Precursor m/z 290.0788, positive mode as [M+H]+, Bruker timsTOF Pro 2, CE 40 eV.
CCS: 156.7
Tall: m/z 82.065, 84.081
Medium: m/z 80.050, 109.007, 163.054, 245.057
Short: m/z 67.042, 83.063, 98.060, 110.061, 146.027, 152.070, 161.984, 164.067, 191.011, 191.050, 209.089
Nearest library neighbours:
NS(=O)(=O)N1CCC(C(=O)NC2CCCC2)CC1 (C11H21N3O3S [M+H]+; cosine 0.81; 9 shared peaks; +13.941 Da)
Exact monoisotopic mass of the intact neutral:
289.0708
What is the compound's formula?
C8H14F3N3O3S
Annotate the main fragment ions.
245.057 C7H12F3N2O2S+; 163.054 C5H11N2O2S+; 146.027 C5H8NO2S+; 109.007 CH5N2O2S+; 84.081 C5H10N+; 82.065 C5H8N+; 80.050 C5H6N+; 67.042 C4H5N+
Any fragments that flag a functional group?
84.081 = tetrahydropyridinium (piperidine type)
Putative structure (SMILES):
C1(C(=O)NCC(F)(F)F)CCN(S(N)(=O)=O)CC1
What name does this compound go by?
1-sulfamoyl-N-(2,2,2-trifluoroethyl)piperidine-4-carboxamide
